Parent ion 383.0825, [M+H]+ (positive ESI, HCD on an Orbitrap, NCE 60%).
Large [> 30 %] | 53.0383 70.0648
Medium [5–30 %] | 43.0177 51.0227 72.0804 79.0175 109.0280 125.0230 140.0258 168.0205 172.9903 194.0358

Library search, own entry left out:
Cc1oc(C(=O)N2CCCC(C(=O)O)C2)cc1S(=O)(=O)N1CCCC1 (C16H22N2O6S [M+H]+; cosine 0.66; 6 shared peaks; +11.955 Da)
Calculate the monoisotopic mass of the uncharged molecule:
382.0754
Which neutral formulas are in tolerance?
C17H19ClN2O4S (-0.5 ppm), C10H19FO14 (-1.7 ppm), C10H16ClF5N6S (-3.6 ppm), C14H19FO9S (+4.8 ppm); 98 CHNOPSFCl formulas within 5 ppm
State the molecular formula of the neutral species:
C17H19ClN2O4S
Putative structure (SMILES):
Cc1ccc(Cl)cc1NC(=O)c1cc(S(=O)(=O)N2CCCC2)c(C)o1
